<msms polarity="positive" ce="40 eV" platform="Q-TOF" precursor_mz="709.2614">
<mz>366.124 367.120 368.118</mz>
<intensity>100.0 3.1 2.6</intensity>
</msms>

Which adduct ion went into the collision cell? [2M+Na]+. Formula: C18H21N3O2S.
